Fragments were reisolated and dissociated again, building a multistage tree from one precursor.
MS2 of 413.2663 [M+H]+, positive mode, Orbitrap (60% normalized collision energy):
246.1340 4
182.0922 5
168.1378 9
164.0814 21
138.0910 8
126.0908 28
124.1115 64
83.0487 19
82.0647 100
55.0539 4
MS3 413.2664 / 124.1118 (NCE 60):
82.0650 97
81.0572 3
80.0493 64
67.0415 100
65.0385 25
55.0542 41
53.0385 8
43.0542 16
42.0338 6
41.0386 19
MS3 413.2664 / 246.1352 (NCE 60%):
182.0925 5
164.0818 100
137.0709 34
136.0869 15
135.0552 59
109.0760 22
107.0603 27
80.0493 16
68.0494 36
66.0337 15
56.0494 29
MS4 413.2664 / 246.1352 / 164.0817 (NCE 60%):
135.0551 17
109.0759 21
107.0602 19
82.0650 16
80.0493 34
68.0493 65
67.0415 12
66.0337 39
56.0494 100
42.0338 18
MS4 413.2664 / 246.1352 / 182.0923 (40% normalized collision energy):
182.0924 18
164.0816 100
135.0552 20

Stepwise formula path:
C22H33N6O2+, minus C14H19N5O2 gives C8H14N+
C22H33N6O2+, minus C10H17NO gives C12H16N5O+, minus C4H6N2 gives C8H10N3O+
- Formula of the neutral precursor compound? C22H32N6O2
- Structure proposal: CC(C)N1CCC(CC(=O)N2CCc3c(c(-c4nc(C5CC5)no4)nn3C)C2)CC1
